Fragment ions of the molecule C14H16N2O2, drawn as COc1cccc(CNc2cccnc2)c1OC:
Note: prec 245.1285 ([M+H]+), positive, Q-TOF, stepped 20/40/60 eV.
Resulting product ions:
less abundant, 5-30%	77.0389 79.0419 91.0548 94.0531 151.0762 152.0733 187.0873 230.1049
abundant, above 30% of base peak	95.0611 135.0448 136.0526 245.1291
